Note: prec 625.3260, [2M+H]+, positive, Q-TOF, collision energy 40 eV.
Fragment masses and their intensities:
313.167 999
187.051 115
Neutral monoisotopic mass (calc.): 312.1586
What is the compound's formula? C17H20N4O2
Can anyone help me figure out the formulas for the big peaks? 313.167 C17H21N4O2+, 187.051 C10H7N2O2+
Structure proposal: Cc1ccc2ncc(C(=O)N3CCC4CCC(C3)N4)c(=O)n2c1
